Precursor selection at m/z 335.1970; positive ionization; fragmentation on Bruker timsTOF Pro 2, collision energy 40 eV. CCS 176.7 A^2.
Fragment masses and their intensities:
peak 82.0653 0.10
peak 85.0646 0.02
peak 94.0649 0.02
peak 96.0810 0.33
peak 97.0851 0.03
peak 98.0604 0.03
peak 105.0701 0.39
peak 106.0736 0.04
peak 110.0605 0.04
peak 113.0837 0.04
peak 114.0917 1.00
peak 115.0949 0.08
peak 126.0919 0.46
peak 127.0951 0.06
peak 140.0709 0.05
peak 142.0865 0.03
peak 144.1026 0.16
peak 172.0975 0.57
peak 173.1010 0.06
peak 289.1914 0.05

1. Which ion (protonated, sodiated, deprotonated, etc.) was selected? [M+H]+
2. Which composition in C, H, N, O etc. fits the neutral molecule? C18H26N2O4
3. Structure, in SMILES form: COCC1(C(=O)O)CCCN1CC(=O)N(C)Cc1ccccc1C
